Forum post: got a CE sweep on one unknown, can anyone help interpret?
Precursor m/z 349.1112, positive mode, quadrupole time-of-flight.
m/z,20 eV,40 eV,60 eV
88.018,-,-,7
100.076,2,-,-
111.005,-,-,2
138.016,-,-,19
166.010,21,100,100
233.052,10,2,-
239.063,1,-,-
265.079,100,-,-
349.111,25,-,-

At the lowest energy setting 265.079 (C13H11F2N2O2+) is the base peak; at the highest, 166.010 (C8H2F2NO+) is.
ADDUCT	[M+H]+
FRAGMENTS	265.079 C13H11F2N2O2+, 233.052 C12H7F2N2O+, 166.010 C8H2F2NO+, 138.016 C7H2F2N+
FORMULA	C16H14F2N4O3
SMILES	COC1CC(c2nc(C)no2)N(C(=O)c2c(F)cc(C#N)cc2F)C1
NAME	3,5-difluoro-4-[(2R,4R)-4-methoxy-2-(3-methyl-1,2,4-oxadiazol-5-yl)pyrrolidine-1-carbonyl]benzonitrile
